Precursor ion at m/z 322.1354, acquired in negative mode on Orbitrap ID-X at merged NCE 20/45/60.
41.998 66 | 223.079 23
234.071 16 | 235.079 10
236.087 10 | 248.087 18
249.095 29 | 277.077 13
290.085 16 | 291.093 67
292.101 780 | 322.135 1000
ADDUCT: [M-H]-
FORMULA: C19H18FN3O
SMILES: CNCc1ccc(-c2[nH]c3cc(F)cc4c3c2CCNC4=O)cc1
NAME: Rucaparib
